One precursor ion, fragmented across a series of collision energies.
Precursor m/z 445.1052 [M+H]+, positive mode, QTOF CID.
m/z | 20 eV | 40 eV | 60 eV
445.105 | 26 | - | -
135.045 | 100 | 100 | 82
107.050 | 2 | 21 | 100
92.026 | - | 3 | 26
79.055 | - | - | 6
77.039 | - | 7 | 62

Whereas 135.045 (C8H7O2+) is the most intense fragment under gentle conditions, 107.050 (C7H7O+) prevails under harsh ones.
{"fragments": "135.045 C8H7O2+; 107.050 C7H7O+; 92.026 C6H4O+; 77.039 C6H5+", "formula": "C19H19F3N2O5S", "smiles": "FC(F)(F)Oc1ccc(S(=O)(=O)N2CCN(C(=O)c3cccc(OC)c3)CC2)cc1"}
